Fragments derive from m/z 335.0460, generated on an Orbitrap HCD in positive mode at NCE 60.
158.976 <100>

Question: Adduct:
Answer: [M+H]+
Question: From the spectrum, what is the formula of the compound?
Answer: C15H12Cl2N4O
Question: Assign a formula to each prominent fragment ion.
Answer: 158.976 C7H5Cl2+
Question: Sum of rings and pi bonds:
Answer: 11
Question: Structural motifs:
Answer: amide; benzene ring; pyrazole; aryl chloride
Question: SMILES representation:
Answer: NNC(=O)c1nn(Cc2ccc(Cl)cc2Cl)c2ccccc12
Question: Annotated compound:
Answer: Adjudin
